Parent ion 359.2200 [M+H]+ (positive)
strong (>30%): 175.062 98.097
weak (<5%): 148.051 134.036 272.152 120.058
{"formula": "C18H26N6O2", "fragments": "175.062 C8H7N4O+, 148.051 C7H6N3O+, 98.097 C6H12N+", "smiles": "Cn1cc(-c2n[nH]cc2C(=O)N2CCCC(N3CCOCC3)CC2)cn1", "instrument": "Bruker timsTOF Pro 2", "collision_energy": "40 eV", "ccs": "178.5"}
